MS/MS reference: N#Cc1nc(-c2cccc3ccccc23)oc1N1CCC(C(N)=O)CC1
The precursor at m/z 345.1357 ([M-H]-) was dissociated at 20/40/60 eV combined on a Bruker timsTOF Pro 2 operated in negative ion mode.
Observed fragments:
345.135 [1.00] "C20H17N4O2-"
233.062 [0.64]
106.006 [0.10] "C4N3O-"
318.124 [0.04] "C19H16N3O2-"
328.111 [0.03] "C20H14N3O2-"
